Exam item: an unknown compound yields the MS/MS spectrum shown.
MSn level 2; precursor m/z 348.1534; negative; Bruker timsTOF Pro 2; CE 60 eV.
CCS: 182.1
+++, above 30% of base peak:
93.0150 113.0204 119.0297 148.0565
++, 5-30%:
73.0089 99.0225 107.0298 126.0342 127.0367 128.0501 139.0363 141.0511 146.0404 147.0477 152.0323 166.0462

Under [M-H]-, neutral M equals 348.1534 + 1.0073 = 349.1607 Da.
Against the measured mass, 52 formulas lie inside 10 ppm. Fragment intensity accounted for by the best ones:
C11H21F2N9S -0.6 ppm, 97%
C18H21F2N3O2 +1.4 ppm, 100%
C18H24FN3OS -5.0 ppm, 94%
C11H18F3N9O +5.8 ppm, 97%
C13H24FN5O3S +6.6 ppm, 98%
m/z 127.0367 -> C7H5F2- (from C18H21F2N3O2); no match within C13H24FN5O3S.
Given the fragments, C18H21F2N3O2 is the most plausible formula (+1.4 ppm; RDBE 9).
Main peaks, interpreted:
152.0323 C8H4F2N-, loss of C10H16N2O2
148.0565 C9H7FN-, loss of C9H13FN2O2
119.0297 C8H4F-, loss of C10H16FN3O2
113.0204 C6H3F2-, loss of C12H17N3O2
93.0150 C6H2F-, loss of C12H18FN3O2
Pieces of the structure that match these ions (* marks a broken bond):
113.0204 *c1c(F)ccc(F)c1*
Conclusion: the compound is c1(C(CC)NC(=O)N2CCc3c(F)ccc(F)c3C2)c(C)noc1C, formula C18H21F2N3O2.
